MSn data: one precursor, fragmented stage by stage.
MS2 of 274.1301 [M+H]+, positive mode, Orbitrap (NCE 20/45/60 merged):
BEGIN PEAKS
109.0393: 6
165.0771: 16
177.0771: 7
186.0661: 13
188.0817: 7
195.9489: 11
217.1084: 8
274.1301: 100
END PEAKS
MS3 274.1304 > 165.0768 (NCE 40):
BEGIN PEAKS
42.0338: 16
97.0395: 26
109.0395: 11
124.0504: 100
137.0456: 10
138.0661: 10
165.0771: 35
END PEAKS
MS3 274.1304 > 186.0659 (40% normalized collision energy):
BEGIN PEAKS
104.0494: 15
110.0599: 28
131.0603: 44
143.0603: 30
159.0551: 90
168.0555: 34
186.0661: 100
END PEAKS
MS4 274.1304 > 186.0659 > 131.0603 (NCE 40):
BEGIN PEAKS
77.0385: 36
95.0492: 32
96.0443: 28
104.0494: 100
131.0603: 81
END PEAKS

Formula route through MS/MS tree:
C13H16N5O2+ -(C6H7NO)-> C7H9N4O+
C13H16N5O2+ -(C3H8N2O)-> C10H8N3O+ -(C2HNO)-> C8H7N2+
formula	C13H15N5O2
smiles	Cc1noc2ncnc(N3CCC4(CNC(=O)C4)C3)c12
